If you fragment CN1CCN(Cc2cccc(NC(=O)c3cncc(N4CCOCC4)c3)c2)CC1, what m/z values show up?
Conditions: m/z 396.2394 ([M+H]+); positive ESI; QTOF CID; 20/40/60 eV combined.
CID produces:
99.093:34[C5H11N2+] 105.045:23[C6H5N2+] 133.040:51[C7H5N2O+] 161.072:27[C9H9N2O+] 163.088:21[C9H11N2O+] 189.066:27[C10H9N2O2+] 211.087:42[C13H11N2O+] 238.098:21[C14H12N3O+] 240.114:54[C14H14N3O+] 266.130:64[C16H16N3O+] 268.145:112[C16H18N3O+] 269.137:32 296.140:391[C17H18N3O2+] 396.241:999[C22H30N5O2+]
